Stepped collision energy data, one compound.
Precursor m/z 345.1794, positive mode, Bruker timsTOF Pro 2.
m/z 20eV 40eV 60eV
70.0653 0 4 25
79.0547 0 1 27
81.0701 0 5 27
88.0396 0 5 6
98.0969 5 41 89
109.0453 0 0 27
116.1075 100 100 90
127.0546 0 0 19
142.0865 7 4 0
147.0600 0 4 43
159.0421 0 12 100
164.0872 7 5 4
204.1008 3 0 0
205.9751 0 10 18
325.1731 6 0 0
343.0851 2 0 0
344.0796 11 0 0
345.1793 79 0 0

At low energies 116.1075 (C6H14NO+) dominates the spectrum; 159.0421 (C8H6F3+) does so at high energies.
Question: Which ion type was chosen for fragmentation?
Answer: [M+H]+
Question: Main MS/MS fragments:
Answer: 159.0421 C8H6F3+; 147.0600 C10H8F+; 116.1075 C6H14NO+; 109.0453 C7H6F+; 98.0969 C6H12N+; 81.0701 C6H9+; 79.0547 C6H7+; 70.0653 C4H8N+
Question: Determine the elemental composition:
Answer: C17H23F3N2O2
Question: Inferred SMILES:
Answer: CC(Cc1ccccc1C(F)(F)F)NC(=O)N1CCCC(CO)C1
Question: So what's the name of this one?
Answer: 3-(hydroxymethyl)-N-{1-[2-(trifluoromethyl)phenyl]propan-2-yl}piperidine-1-carboxamide
